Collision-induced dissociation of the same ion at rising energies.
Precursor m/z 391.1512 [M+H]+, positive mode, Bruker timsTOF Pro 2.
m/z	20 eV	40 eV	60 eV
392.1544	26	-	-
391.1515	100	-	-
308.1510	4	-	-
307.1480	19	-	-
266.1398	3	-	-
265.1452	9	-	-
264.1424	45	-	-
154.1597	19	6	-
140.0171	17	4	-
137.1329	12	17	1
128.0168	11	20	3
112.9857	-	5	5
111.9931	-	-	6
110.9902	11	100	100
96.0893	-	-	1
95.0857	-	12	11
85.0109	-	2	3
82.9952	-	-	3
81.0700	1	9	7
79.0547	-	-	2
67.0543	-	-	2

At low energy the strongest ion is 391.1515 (C20H27N2O2S2+), but at high energy 110.9902 (C5H3OS+) outgrows it.
FRAGMENTS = 307.1480 C16H23N2O2S+; 264.1424 C15H22NOS+; 154.1597 C10H20N+; 140.0171 C6H6NOS+; 137.1329 C10H17+; 128.0168 C5H6NOS+; 110.9902 C5H3OS+; 95.0857 C7H11+
FORMULA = C20H26N2O2S2
SMILES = C1C(NC(=O)c2cccs2)CC(C)(CNC(=O)c2cccs2)CC1(C)C
